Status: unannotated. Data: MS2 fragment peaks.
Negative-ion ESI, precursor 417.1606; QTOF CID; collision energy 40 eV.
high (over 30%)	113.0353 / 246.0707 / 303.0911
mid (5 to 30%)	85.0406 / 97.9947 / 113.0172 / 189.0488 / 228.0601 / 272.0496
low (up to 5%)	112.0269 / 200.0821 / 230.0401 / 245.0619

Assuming [M+HCOO]-, subtracting the adduct gives 417.1606 - 44.9982 = 372.1624 Da for the neutral.
83 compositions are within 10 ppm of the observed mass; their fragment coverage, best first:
C17H18F2N8 +0.4 ppm, 99%
C19H24N4O2S +1.1 ppm, 99%
C17H26FN2O4P +2.6 ppm, 98%
C16H22F2N4O4 +4.0 ppm, 98%
Same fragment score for C19H24N4O2S and C17H18F2N8; reported formula C19H24N4O2S (error +1.1 ppm, RDBE 10).
Major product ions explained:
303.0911 C14H15N4O2S-, loss of C6H10O2
272.0496 C13H10N3O2S-, loss of C7H15NO2
246.0707 C12H12N3OS-, loss of C8H13NO3
228.0601 C12H10N3S-, loss of C8H15NO4
189.0488 C10H9N2S-, loss of C10H16N2O4
113.0353 C4H5N2O2-, loss of C16H20N2O2S
113.0172 C4H5N2S-, loss of C16H20N2O4
Fragment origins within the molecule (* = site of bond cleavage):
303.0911 *N(CC(=O)NC)C(=O)c1cccc(-n2ccnc2SC)c1
272.0496 *C(=O)CN(*)C(=O)c1cccc(-n2ccnc2SC)c1
189.0488 *c1cccc(-n2ccnc2SC)c1
113.0353 *C(=O)N(*)CC(=O)NC
The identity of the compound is C=C(C)CCN(CC(=O)NC)C(=O)c1cccc(-n2ccnc2SC)c1, formula C19H24N4O2S.
